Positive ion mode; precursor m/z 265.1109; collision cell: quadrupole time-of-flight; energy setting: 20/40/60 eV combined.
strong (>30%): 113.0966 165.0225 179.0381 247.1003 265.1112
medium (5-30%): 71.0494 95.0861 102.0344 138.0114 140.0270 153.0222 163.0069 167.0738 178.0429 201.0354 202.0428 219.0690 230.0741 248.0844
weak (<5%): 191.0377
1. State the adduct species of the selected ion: [M+H]+
2. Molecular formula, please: C14H17ClN2O
3. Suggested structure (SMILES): N#Cc1cccc(Cl)c1N1CCCC(CCO)C1
